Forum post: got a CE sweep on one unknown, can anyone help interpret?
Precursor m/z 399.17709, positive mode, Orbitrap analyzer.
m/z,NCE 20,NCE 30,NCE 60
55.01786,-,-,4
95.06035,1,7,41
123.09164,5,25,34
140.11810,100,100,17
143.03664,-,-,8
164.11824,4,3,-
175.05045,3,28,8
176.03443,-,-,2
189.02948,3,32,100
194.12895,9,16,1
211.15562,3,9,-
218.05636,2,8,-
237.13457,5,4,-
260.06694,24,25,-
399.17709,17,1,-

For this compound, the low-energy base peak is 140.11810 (C7H14N3+) and the high-energy base peak is 189.02948 (C9H5N2O3+).
adduct: [M+H]+
fragments: 260.06694 C12H10N3O4+, 194.12895 C10H16N3O+, 189.02948 C9H5N2O3+, 175.05045 C9H7N2O2+, 140.11810 C7H14N3+, 123.09164 C7H11N2+, 95.06035 C5H7N2+
formula: C19H22N6O4
smiles: Cc1[nH]ncc1CCCNC(=O)CCNC(=O)c1cc2cccc([N+](=O)[O-])c2[nH]1
